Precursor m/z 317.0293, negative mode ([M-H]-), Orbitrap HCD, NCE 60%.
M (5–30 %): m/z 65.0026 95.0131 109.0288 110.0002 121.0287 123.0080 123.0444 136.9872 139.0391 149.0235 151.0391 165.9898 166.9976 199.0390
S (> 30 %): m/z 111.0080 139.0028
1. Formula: C15H10O8
2. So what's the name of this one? Gossypetin
3. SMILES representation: c1(O)c(O)cc(O)c2c(=O)c(O)c(-c3ccc(O)c(O)c3)oc12
4. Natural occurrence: Haldina cordifolia, Rhodiola rosea and 3 more
